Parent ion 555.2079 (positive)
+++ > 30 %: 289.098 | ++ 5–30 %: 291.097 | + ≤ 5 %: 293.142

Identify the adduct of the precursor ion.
[2M+Na]+
Assigned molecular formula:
C13H18N2O2S
Instrument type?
Bruker timsTOF Pro 2
CE:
20/40/60 eV combined
CCS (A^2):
227.2
